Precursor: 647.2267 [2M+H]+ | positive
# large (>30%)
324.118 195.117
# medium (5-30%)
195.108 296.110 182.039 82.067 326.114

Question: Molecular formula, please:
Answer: C18H17N3OS
Question: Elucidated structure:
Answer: O=C(c1csnn1)N1CCCC1Cc1cccc2ccccc12
Question: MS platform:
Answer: Bruker timsTOF Pro 2
Question: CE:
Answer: stepped 20/40/60 eV
Question: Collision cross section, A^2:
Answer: 231.6
